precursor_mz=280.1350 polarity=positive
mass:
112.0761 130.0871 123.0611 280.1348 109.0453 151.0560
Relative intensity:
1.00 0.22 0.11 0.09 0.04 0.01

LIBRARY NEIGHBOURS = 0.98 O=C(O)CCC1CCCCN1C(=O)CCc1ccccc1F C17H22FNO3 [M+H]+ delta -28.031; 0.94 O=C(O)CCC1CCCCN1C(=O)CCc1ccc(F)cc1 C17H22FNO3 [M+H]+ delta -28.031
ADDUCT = [M+H]+
NEUTRAL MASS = 279.1271
CANDIDATE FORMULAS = C15H18FNO3 (+2.3 ppm), C8H15F2N7O2 (+7.9 ppm), C13H18ClN5 (+9.5 ppm), C12H22FNO3S (-9.7 ppm); 18 CHNOPSFCl formulas within 10 ppm
FORMULA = C15H18FNO3
DIAGNOSTIC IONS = 109.0453 = fluorobenzyl
NAME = 3-[3-(4-fluorophenyl)propanamido]cyclopentane-1-carboxylic acid
SMILES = O=C(CCc1ccc(F)cc1)NC1CCC(C(=O)O)C1
INSTRUMENT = Bruker timsTOF Pro 2
COLLISION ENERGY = 20 eV
CCS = 162.8
